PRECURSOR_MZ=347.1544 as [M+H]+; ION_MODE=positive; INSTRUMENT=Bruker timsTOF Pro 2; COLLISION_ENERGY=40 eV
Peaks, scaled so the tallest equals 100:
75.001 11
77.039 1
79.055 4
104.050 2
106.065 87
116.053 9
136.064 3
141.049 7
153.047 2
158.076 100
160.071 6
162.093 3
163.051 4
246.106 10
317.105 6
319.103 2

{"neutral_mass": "346.1463", "precursor_ion": "C17H23N4O2S+", "fragments": "246.106 C13H16N3S+, 158.076 C6H12N3S+, 106.065 C7H8N+", "formula": "C17H22N4O2S", "rdbe": "9", "groups": "amide, benzene ring", "smiles": "CCC(=O)NC(C(=O)Nc1nnc(CC(C)C)s1)c1ccccc1"}
